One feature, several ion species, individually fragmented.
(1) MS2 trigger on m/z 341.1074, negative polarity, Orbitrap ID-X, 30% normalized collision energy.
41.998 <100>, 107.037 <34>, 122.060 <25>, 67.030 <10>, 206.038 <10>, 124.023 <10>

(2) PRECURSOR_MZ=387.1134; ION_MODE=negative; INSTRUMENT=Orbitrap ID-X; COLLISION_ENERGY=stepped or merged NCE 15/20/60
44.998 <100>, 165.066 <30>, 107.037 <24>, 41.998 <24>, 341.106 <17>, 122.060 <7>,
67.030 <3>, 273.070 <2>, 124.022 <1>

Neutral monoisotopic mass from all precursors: 342.1147 from 341.1074 as [M-H]-, 342.1152 from 387.1134 as [M+HCOO]-.
Q: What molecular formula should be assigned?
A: C17H18N4O2S
Q: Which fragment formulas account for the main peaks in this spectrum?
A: from the [M-H]- precursor, 124.023 C6H6NS-; 67.030 C3H3N2-; 41.998 CNO-
Q: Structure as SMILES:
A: COc1ccccc1NC(=O)NCC(c1cccs1)n1cccn1
